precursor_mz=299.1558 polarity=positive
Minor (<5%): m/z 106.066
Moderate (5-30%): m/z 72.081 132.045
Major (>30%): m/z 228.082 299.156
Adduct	[M+H]+
Neutral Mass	298.1481
Formula	C18H19FN2O
Fragments	228.082 C14H11FNO+, 132.045 C8H6NO+, 72.081 C4H10N+
Smiles	c1ccc(NC(=O)c2ccccc2F)c(CN2CCCC2)c1
Instrument	Bruker timsTOF Pro 2
Collision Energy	20 eV
Ccs	166.9
